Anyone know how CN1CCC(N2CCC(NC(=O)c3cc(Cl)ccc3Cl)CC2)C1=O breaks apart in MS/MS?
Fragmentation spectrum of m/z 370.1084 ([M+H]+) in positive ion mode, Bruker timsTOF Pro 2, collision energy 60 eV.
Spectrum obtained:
strong (>30%): 172.9568 [C7H3Cl2O+]
medium (5-30%): 99.0921 [C5H11N2+] 127.0874 [C6H11N2O+] 144.9616 [C6H3Cl2+] 110.0972 [C7H12N+] 98.0606 [C5H8NO+] 242.0145 [C11H10Cl2NO+] 99.0688 [C5H9NO+] 82.0654 [C5H8N+]
weak (<5%): 83.0734 [C5H9N+] 112.1125 [C7H14N+] 122.0967 [C8H12N+] 108.9841 [C6H2Cl+] 120.0812 [C8H10N+] 256.0300 [C12H12Cl2NO+]
